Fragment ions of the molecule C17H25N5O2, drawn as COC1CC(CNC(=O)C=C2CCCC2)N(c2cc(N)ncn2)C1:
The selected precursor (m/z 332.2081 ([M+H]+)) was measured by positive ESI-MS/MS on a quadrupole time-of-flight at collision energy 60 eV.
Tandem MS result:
77.039 23
79.055 77
81.070 100
109.065 84
123.067 20
131.061 17
135.067 71
148.088 25
151.062 18
175.099 36
180.114 66
207.125 61
